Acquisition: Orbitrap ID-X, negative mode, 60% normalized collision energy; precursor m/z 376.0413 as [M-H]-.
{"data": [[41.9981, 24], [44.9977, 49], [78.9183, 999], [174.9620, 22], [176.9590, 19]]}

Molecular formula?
C15H16BrN5O2
Compound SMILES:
CN1CCC(NC(=O)Nc2cnn(-c3ccccc3Br)c2)C1=O
